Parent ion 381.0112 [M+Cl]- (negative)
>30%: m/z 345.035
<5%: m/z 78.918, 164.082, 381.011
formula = C15H15BrN4O
neutral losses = ClH (hydrogen chloride) to 345.035
smiles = O=C(NN=Cc1ccc(Br)cc1)c1n[nH]c2c1CCCC2
instrument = Orbitrap ID-X
collision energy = NCE 15
